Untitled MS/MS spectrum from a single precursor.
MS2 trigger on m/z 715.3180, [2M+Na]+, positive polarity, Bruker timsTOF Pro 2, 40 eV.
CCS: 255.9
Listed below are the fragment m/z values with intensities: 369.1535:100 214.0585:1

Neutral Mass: 346.1641
Precursor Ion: C34H44N8NaO8+
Fragments: 369.1535 C17H22N4NaO4+
Formula: C17H22N4O4
Rdbe: 9
Groups: carboxylic acid, amide, methoxy, piperidine, pyrazole, pyrimidine
Smiles: COCC1(C(=O)O)CCCN(C(=O)c2cnn3c(C)cc(C)nc23)C1
